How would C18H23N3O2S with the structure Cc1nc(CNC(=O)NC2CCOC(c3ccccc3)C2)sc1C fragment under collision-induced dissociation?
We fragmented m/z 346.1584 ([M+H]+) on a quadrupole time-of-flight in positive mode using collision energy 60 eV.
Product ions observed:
    70.995 = 8.3
    85.011 = 7.1
    86.019 = 33.3
    91.054 = 7.1 [C7H7+]
    99.026 = 2.1
    115.055 = 9.0 [C9H7+]
    117.070 = 11.6 [C9H9+]
    126.038 = 100.0 [C6H8NS+]
    127.055 = 2.5 [C10H7+]
    128.062 = 13.1 [C10H8+]
